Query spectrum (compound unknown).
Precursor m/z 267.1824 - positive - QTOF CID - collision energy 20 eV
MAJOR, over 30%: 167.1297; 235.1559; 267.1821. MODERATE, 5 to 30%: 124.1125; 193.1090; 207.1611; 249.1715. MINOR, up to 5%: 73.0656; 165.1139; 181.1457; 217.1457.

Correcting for [M+H]+, the parent compound comes out at 267.1824 - 1.0073 = 266.1751 Da.
Q: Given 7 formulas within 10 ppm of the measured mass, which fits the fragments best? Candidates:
C10H23FN4O3 -1.1 ppm, 0%
C11H27N2O3P -3.0 ppm, 0%
C13H22N4O2 +3.2 ppm, 97%
C8H23ClN8 +6.4 ppm, 6%
C12H26O6 +8.2 ppm, 0%
Only C13H22N4O2 explains m/z 235.1559, assigning it to C12H19N4O+; C8H23ClN8 does not.
Fragment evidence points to C13H22N4O2; deviation +3.2 ppm, 5 rings plus double bonds.
Explained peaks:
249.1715 C13H21N4O+, loss of water (H2O)
235.1559 C12H19N4O+, loss of methanol (CH4O)
207.1611 C11H19N4+, loss of C2H4O2
193.1090 C9H13N4O+, loss of C4H10O
167.1297 C8H15N4+, loss of C5H8O2
124.1125 C8H14N+, loss of C5H9N3O2
73.0656 C4H9O+, loss of C9H14N4O
Bond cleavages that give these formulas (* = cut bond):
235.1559 *C(CC)C(=O)N1CCC(c2nncn2C)CC1
193.1090 *C(=O)N1CCC(c2nncn2C)CC1
167.1297 *N1CCC(c2nncn2C)CC1
73.0656 *C(CC)OC
This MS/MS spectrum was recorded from CCC(OC)C(=O)N1CCC(c2nncn2C)CC1, which has the formula C13H22N4O2.
